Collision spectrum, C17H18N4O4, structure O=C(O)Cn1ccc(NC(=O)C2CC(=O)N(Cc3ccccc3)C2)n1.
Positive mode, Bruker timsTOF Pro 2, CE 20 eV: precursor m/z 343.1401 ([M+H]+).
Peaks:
Mass:
91.055 120.081 142.061 224.068 232.109 314.113 343.140
RA:
405 304 132 999 94 128 440
annotation:
[C7H7+] [C8H10N+] [C5H8N3O2+] [C9H10N3O4+] - [C16H16N3O4+] [C17H19N4O4+]
Collision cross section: 179.2
